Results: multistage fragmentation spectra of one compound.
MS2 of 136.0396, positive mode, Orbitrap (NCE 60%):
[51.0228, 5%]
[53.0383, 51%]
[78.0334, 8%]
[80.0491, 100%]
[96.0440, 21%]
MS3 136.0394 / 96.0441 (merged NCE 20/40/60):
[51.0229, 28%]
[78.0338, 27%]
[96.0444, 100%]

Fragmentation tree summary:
C7H6NO2+, minus C2O gives C5H6NO+
Ionized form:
[M+H-H2O]+
Candidate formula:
C7H7NO3
Top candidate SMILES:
O=C(O)Cn1ccccc1=O
